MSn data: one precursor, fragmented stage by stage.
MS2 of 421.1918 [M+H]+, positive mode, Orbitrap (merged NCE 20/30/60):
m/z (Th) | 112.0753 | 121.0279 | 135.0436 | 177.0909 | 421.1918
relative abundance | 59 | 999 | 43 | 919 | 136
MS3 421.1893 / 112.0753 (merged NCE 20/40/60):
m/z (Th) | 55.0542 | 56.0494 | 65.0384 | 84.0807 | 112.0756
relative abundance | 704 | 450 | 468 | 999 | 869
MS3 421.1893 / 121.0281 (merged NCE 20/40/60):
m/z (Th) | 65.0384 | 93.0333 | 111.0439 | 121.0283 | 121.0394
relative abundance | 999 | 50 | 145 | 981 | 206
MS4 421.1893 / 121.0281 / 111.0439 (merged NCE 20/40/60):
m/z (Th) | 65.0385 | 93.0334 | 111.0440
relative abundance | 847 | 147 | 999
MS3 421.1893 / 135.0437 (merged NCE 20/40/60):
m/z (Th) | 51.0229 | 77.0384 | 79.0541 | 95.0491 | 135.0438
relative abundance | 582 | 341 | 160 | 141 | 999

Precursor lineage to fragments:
C20H29N4O4S+, minus C14H19N3O3S gives C6H10NO+
C20H29N4O4S+, minus C13H24N4O2S gives C7H5O2+
C20H29N4O4S+, minus C12H22N4O2S gives C8H7O2+
Determine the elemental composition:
C20H28N4O4S
Annotation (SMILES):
CCCCOc1ccc(C(=O)N2CCCN(S(=O)(=O)c3cn(C)cn3)CC2)cc1
